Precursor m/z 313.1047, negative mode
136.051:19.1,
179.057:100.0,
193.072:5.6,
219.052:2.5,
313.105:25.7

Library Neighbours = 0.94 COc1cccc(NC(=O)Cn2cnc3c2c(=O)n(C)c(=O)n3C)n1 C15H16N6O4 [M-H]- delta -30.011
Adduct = [M-H]-
Candidate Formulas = C10H18F3N4O2P (+0.1 ppm), C14H14N6O3 (-2.4 ppm), C11H23O8P (-3.4 ppm); 27 CHNOPSFCl formulas within 5 ppm
Formula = C14H14N6O3
Fragments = 193.072 C8H9N4O2-; 179.057 C7H7N4O2-
Smiles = Cn1c(=O)c2c(ncn2CC(=O)Nc2ccncc2)n(C)c1=O
Instrument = Orbitrap ID-X
Collision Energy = NCE 30%
